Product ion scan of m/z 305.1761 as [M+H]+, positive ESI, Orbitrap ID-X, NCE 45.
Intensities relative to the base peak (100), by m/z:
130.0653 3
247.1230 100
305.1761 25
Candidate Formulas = C19H20N4 (+0.1 ppm), C11H21F5N4 (+0.6 ppm), C15H25FO5 (+0.7 ppm), C18H24O4 (+4.5 ppm), C8H23ClF2N8 (-4.6 ppm); 9 CHNOPSFCl formulas within 5 ppm
Formula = C19H20N4
